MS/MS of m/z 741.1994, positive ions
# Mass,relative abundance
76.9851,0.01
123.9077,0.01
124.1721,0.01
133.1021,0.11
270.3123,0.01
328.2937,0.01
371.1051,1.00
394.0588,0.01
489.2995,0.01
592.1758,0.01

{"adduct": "[2M+H]+", "formula": "C17H17F3N2O2S", "precursor_ion": "C34H35F6N4O4S2+", "groups": "amide; alcohol; pyridine; piperidine; pyrrolidine; thiophene; trifluoromethyl", "smiles": "Cc1c(C(=O)N2C3CCC2CC(O)C3)sc2nc(C(F)(F)F)ccc12", "instrument": "Bruker timsTOF Pro 2", "collision_energy": "40 eV", "ccs": "253.6"}
